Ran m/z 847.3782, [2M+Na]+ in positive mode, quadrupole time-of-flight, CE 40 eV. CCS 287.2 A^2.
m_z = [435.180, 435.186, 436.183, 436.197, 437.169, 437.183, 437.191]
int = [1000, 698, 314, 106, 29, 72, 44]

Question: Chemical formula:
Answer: C22H28N4O2S
